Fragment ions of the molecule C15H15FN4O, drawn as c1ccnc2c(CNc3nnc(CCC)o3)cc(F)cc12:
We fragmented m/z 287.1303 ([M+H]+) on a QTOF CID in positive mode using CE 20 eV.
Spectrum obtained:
85.0770	10	C4H9N2+
160.0564	80	C10H7FN+
175.0673	3	C10H8FN2+
203.0623	22
287.1310	100	C15H16FN4O+
CCS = 164.6
